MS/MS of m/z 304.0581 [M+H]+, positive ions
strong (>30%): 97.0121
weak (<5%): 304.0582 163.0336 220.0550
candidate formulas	C14H13N3OS2 (+2.7 ppm), C12H10N5O3P (-4.3 ppm), C8H18ClN3O3S2 (+9.9 ppm); 60 CHNOPSFCl formulas within 10 ppm
formula	C14H13N3OS2
smiles	O=C(Cn1ccc(-c2ccsc2)n1)NCc1cccs1
instrument	Bruker timsTOF Pro 2
collision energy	20/40/60 eV combined
ccs	173.2
